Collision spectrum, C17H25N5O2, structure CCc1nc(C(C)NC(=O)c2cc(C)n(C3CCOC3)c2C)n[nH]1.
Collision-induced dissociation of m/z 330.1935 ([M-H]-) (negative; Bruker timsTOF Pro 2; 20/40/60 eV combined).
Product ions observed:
# MZ;height;assignment
94.065;0.29;C6H8N-
107.048;0.22;
122.072;0.66;C6H8N3-
137.072;0.20;C7H9N2O-
330.194;1.00;C17H24N5O2-
CCS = 200.8
